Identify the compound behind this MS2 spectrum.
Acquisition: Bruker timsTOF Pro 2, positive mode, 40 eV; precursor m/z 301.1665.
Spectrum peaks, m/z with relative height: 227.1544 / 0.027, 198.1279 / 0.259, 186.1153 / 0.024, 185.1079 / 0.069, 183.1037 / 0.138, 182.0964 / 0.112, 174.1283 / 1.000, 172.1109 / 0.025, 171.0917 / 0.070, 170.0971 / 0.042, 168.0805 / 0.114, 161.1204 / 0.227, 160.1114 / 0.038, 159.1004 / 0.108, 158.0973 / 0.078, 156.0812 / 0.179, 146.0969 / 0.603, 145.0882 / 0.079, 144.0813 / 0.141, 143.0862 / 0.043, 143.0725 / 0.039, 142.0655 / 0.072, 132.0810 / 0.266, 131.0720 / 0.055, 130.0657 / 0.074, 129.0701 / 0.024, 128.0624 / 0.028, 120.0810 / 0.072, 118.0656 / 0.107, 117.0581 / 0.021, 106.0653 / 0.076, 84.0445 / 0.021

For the [M+H]+ case the neutral comes to 301.1665 - 1.0073 = 300.1592 Da.
Candidate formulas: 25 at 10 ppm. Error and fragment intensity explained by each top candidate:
C13H21FN4O3 -1.8 ppm, 74%
C16H20N4O2 +2.0 ppm, 98%
C9H17FN10O +7.1 ppm, 95%
C13H24N4O2S -9.2 ppm, 79%
The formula C16H20N4O2 best accounts for the observed fragments, at +2.0 ppm and RDBE 9.
Sub-formulas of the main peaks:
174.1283 C12H16N+, loss of C4H5N3O2
161.1204 C11H15N+, loss of C5H6N3O2
158.0973 C11H12N+, loss of C5H9N3O2
156.0812 C11H10N+, loss of C5H11N3O2
146.0969 C10H12N+, loss of C6H9N3O2
145.0882 C10H11N+, loss of C6H10N3O2
144.0813 C10H10N+, loss of C6H11N3O2
132.0810 C9H10N+, loss of C7H11N3O2
118.0656 C8H8N+, loss of C8H13N3O2
Fragment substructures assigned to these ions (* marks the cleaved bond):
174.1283 *CN1CCCC(C)c2ccccc21
161.1204 *N1CCCC(C)c2ccccc21
158.0973 *N1CCCC(C)c2ccccc21
156.0812 *CN1CCCC(*)c2ccccc21
Identified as CC1CCCN(Cc2cn(CC(=O)O)nn2)c2ccccc21 (molecular formula C16H20N4O2).
